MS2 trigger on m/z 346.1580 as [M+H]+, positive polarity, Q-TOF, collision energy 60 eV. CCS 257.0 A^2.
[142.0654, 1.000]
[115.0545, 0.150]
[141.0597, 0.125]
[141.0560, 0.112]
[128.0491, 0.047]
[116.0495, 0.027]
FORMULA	C18H23N3O2S
FRAGMENTS	142.0654 C10H8N+
NAME	8-[({3-methyl-octahydropyrrolo[1,2-a]pyrazin-2-yl}sulfonyl)methyl]quinoline
SMILES	CC1CN2CCCC2CN1S(=O)(=O)Cc1cccc2cccnc12
